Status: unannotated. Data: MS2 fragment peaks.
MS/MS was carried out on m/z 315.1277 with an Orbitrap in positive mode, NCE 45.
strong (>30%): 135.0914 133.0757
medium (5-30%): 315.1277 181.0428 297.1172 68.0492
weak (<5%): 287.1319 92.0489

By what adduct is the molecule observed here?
[M+H]+
Elemental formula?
C16H18N4OS
Deduced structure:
Cc1cc(C(=O)Nc2nc3c(s2)CCCC3)nc(C2CC2)n1
